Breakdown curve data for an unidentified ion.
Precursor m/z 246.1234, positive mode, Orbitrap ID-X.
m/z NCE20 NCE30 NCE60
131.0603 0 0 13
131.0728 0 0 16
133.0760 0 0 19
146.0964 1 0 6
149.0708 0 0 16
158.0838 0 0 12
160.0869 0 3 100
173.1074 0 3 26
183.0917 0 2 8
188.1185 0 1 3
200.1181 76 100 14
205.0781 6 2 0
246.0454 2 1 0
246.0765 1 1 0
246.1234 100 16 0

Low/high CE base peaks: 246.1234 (C13H16N3O2+) / 160.0869 (C9H10N3+).
Q: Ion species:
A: [M+H]+
Q: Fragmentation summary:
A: 200.1181 C12H14N3+, 160.0869 C9H10N3+, 158.0838 C10H10N2+, 131.0603 C8H7N2+
Q: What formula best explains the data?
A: C13H15N3O2
Q: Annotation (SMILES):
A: Cc1cc(C)c2c(C3CC3)nn(CC(=O)O)c2n1
